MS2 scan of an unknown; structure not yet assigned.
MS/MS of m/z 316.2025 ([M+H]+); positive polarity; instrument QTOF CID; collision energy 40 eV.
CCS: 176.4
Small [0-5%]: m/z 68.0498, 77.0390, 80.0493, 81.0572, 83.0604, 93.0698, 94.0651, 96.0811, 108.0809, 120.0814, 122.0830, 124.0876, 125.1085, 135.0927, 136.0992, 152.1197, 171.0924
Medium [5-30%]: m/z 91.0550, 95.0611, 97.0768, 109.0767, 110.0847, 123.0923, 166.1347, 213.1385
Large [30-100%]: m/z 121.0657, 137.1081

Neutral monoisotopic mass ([M+H]+): 316.2025 - 1.0073 = 315.1952 Da
Candidates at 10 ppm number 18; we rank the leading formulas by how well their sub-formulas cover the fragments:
C18H25N3O2 +1.7 ppm, 99%
C11H22FN9O +6.6 ppm, 98%
C15H26FN3O3 -1.9 ppm, 94%
C13H26ClN7 +4.4 ppm, 94%
We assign C18H25N3O2, which fits the MS/MS peaks best (+1.7 ppm; RDBE = 8).
Explained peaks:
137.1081 C8H13N2+, loss of C10H13NO2
121.0657 C8H9O+, loss of C10H17N3O
110.0847 C6H10N2+, loss of C12H16NO2
109.0767 C6H9N2+, loss of C12H17NO2
97.0768 C5H9N2+, loss of C13H17NO2
Pieces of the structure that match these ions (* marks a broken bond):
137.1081 *Cc1cn(C)nc1C(C)C
121.0657 *C(OC)c1ccccc1
97.0768 *Cc1cn(C)nc1*
The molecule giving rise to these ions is COC(C(=O)N(C)Cc1cn(C)nc1C(C)C)c1ccccc1 (C18H25N3O2).
